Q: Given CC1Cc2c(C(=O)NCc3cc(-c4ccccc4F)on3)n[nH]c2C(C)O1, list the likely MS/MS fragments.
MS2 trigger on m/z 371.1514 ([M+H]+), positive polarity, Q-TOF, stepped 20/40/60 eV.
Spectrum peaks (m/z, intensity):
67.0179 6 "C4H3O+", 77.0385 4 "C6H5+", 123.0245 8, 135.0557 61 "C7H7N2O+", 161.0715 7 "C9H9N2O+", 179.0822 100, 208.1088 7, 335.1304 3 "C19H16FN4O+", 353.1412 18 "C19H18FN4O2+", 371.1516 24 "C19H20FN4O3+"
Collision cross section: 191.8
